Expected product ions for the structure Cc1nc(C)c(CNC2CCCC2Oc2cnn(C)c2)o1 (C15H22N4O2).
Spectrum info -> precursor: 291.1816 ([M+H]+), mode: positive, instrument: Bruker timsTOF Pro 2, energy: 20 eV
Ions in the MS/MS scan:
tall (> 30 %): 110.060 [C6H8NO+], 182.129 [C9H16N3O+]. medium (5–30 %): 84.082 [C5H10N+]. short (≤ 5 %): 194.130 [C10H16N3O+], 291.183 [C15H23N4O2+].
